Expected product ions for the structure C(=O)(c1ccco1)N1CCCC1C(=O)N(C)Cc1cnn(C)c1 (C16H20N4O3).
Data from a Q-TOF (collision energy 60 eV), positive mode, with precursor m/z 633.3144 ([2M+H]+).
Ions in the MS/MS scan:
pic 95.014 / 16 <C5H3O2+>
pic 95.060 / 100 <C5H7N2+>
pic 109.076 / 5 <C6H9N2+>
pic 129.045 / 3
pic 164.071 / 17 <C9H10NO2+>
pic 192.065 / 4 <C10H10NO3+>
Collision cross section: 242.8
